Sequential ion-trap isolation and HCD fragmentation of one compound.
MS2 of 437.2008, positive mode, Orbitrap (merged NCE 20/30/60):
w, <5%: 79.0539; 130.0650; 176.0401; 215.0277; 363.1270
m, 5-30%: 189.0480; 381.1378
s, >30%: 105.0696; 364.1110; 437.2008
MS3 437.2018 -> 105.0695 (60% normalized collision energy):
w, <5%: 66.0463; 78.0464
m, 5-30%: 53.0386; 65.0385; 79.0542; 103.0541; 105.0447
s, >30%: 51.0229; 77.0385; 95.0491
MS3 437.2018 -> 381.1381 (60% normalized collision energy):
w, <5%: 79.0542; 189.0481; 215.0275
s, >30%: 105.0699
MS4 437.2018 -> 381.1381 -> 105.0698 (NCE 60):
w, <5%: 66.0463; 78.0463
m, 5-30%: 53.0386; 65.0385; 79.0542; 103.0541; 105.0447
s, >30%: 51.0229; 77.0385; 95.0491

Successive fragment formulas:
C24H29N4O2S+ -(C16H20N4O2S)-> C8H9+
C24H29N4O2S+ -(C4H8)-> C20H21N4O2S+ -(C12H12N4O2S)-> C8H9+
- Determine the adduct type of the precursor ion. [M+H]+
- Composition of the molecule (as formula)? C24H28N4O2S
- Elucidated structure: Cc1ccc(CNC(=O)c2ccc(-n3ccnc3SCC(=O)NC(C)(C)C)cc2)cc1
